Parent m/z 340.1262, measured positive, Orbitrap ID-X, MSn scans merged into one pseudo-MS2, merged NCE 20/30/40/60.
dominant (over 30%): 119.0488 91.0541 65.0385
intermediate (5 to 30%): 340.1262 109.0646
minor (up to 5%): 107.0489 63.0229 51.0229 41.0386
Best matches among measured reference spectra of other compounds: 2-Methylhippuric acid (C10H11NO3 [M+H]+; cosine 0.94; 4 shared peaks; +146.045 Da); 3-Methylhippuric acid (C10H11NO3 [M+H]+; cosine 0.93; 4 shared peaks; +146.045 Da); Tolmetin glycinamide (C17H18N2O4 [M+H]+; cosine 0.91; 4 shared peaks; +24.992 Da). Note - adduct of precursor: [M+H]+. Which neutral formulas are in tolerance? C15H27Cl2NOS (-0.3 ppm), C16H16F3N3O2 (-1.6 ppm), C11H19F6N3S (-4.3 ppm); 34 CHNOPSFCl formulas within 5 ppm. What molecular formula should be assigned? C16H16F3N3O2. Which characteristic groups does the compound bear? amide; benzene ring; piperidine; trifluoromethyl. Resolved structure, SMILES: C(=O)(c1ccccc1C)N1CCCC(c2nnc(C(F)(F)F)o2)C1.
